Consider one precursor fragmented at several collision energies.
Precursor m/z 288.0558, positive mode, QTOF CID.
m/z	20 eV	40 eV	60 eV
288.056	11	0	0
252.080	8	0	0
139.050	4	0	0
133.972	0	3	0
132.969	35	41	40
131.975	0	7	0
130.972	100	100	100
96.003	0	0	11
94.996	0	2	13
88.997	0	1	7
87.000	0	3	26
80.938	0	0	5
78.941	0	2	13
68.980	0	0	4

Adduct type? [M+H]+
Dominant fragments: 130.972 C5H4ClS+, 96.003 C5H4S+, 94.996 C5H3S+
What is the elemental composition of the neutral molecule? C11H14ClN3O2S
Molecular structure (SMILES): NC(=O)C1CN(Cc2ccc(Cl)s2)CC1C(N)=O
